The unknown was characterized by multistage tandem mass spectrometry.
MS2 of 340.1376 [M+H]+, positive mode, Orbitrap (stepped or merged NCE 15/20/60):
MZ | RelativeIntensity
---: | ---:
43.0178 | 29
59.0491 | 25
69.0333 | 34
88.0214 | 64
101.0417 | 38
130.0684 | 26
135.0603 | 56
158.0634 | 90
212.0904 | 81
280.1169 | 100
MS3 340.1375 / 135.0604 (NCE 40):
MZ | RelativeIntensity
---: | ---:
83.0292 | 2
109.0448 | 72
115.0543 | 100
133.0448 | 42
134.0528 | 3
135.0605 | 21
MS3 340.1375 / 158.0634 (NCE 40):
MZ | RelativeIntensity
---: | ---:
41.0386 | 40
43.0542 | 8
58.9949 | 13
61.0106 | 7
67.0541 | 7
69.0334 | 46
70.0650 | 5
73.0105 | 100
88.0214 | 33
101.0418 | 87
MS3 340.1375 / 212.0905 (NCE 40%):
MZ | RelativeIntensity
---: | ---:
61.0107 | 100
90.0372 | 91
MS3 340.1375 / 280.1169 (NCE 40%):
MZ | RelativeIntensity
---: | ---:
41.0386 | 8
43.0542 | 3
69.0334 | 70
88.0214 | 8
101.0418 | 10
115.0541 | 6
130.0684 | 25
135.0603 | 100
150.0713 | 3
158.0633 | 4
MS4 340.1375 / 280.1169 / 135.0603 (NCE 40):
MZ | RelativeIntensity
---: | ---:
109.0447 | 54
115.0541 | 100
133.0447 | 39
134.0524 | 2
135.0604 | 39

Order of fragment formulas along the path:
C17H23FNO3S+, minus C8H15NO3S gives C9H8F+
C17H23FNO3S+, minus C10H11FO2 gives C7H12NOS+
C17H23FNO3S+, minus C6H8O3 gives C11H15FNS+
C17H23FNO3S+, minus C2H4O2 gives C15H19FNOS+, minus C6H11NOS gives C9H8F+
formula	C17H22FNO3S
smiles	CC(=O)OC(C)(C)C(=O)N1CCSC(c2ccccc2F)CC1
